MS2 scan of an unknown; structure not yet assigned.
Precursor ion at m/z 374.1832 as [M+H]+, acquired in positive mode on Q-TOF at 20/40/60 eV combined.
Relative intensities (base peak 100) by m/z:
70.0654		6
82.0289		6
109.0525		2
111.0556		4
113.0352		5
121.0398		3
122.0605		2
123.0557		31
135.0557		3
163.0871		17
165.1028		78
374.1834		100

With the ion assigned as [M+H]+, the free molecule has mass 374.1832 - 1.0073 = 373.1759.
Formula: C18H23N5O4, +2.5 ppm, RDBE 10 (one of 63 candidates at 10 ppm).
Fragment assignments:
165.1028 C9H13N2O+, loss of C9H11N3O3
163.0871 C9H11N2O+, loss of C9H13N3O3
123.0557 C6H7N2O+, loss of C12H17N3O3
113.0352 C4H5N2O2+, loss of C14H19N3O2
111.0556 C5H7N2O+, loss of C13H17N3O3
82.0289 C4H4NO+, loss of C14H20N4O3
70.0654 C4H8N+, loss of C14H16N4O4; pyrrolinium (proline/pyrrolidine immonium)
The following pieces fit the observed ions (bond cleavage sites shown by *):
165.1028 *Oc1cccnc1N1CCCC1
163.0871 *Oc1cccnc1N1CCCC1
113.0352 *CN1CC(=O)NC1=O
82.0289 *OC1CCN(*)C1
Formula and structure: C18H23N5O4; O=C1CN(CC(=O)N2CCC(Oc3cccnc3N3CCCC3)C2)C(=O)N1
